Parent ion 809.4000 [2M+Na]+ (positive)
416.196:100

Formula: C23H27N3O3
Instrument: Bruker timsTOF Pro 2
Collision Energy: stepped 20/40/60 eV
Ccs: 279.6
